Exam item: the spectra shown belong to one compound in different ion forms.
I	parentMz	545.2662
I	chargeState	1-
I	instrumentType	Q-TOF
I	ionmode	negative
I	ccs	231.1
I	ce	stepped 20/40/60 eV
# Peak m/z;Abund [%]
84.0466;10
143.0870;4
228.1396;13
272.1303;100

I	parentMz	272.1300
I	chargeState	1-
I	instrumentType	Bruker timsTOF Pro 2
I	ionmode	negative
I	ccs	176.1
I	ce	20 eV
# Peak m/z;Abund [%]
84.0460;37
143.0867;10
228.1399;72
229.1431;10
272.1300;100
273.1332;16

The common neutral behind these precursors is 273.1367 from 545.2662 as [2M-H]-, 273.1373 from 272.1300 as [M-H]-.
formula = C16H19NO3
fragments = from the [M-H]- precursor, 228.1399 C15H18NO-, 143.0867 C11H11-, 84.0460 C4H6NO-
smiles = Cc1ccc2c(c1)C(NC(=O)C1CC1C(=O)O)C(C)C2
